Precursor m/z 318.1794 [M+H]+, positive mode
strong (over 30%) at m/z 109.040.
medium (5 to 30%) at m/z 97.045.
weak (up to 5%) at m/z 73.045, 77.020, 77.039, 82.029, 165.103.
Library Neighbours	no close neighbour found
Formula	C15H22F3N3O
Smiles	Cc1c(C(=O)N2CC(C)(CC(F)(F)F)C2)cnn1CC(C)C
Instrument	Bruker timsTOF Pro 2
Collision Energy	60 eV
Ccs	172.7
